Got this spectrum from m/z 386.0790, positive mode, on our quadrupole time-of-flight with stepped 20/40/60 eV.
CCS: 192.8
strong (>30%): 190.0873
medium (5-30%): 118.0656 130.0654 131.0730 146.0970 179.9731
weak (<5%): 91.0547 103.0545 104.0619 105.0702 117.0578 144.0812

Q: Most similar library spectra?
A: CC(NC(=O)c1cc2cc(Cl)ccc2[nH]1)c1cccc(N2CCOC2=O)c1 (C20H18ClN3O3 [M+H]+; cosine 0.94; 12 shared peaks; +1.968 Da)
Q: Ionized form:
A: [M+H]+
Q: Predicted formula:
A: C16H14F3N3O3S
Q: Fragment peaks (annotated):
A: 179.9731 C5HF3NOS+, 131.0730 C9H9N+, 130.0654 C9H8N+, 118.0656 C8H8N+, 105.0702 C8H9+
Q: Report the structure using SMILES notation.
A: s1cc(C(=O)NC(C)c2cccc(N3CCOC3=O)c2)nc1C(F)(F)F
Q: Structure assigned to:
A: N-{1-[3-(2-oxo-1,3-oxazolidin-3-yl)phenyl]ethyl}-2-(trifluoromethyl)-1,3-thiazole-4-carboxamide
